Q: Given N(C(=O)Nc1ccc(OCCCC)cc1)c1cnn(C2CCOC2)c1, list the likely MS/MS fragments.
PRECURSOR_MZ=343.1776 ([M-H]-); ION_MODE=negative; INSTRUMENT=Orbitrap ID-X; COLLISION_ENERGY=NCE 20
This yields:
107.0370 | 73%; 108.0197 | 100% [C4H2N3O-]; 152.0821 | 41% [C7H10N3O-]; 164.1071 | 77% [C10H14NO-]; 178.0613 | 17% [C8H8N3O2-]; 196.0716 | 8%; 343.1764 | 11% [C18H23N4O3-]
